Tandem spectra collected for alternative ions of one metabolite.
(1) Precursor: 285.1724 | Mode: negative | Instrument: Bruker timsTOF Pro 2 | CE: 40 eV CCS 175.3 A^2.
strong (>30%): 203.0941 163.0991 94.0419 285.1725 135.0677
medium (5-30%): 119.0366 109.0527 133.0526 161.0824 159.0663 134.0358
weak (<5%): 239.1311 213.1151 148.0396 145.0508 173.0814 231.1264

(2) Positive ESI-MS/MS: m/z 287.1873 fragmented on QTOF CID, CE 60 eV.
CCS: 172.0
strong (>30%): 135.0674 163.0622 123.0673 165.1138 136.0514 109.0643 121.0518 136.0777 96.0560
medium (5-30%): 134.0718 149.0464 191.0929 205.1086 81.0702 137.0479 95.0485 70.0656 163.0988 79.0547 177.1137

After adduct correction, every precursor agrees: 286.1797 from 285.1724 as [M-H]-; 286.1800 from 287.1873 as [M+H]+.
Formula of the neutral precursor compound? C16H22N4O
Fragment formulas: from the [M-H]- precursor, 203.0941 C10H11N4O-; 163.0991 C8H11N4-; 135.0677 C6H7N4-; 119.0366 C5H3N4-; 94.0419 C4H4N3-
Which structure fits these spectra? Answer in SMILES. O=C(CC1C=CCCC1)Nc1cncnc1N1CCCC1
Name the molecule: 2-(cyclohex-2-en-1-yl)-N-[4-(pyrrolidin-1-yl)pyrimidin-5-yl]acetamide
